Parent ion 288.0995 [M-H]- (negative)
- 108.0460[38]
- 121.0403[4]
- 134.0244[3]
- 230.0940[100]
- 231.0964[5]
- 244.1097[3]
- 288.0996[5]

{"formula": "C14H15N3O4", "groups": "carboxylic acid; amide; benzene ring; pyrazole", "smiles": "Cc1cnn(CC(=O)Nc2cccc(OCC(=O)O)c2)c1", "instrument": "Bruker timsTOF Pro 2", "collision_energy": "stepped 20/40/60 eV", "ccs": "161.6"}
